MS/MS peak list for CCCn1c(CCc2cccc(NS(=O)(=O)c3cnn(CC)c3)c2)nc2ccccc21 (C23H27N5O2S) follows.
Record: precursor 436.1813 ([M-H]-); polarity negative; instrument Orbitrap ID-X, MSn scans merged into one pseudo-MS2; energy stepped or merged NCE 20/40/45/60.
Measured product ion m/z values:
high (>30%): 248.0488 [C11H10N3O2S-]	182.0716	92.0502 [C6H6N-]	184.0873	105.0581 [C7H7N-]
mid (5-30%): 436.1796 [C23H26N5O2S-]	171.0794	263.0719 [C12H13N3O2S-]	95.0609 [C5H7N2-]	234.0576	235.0893	181.0638
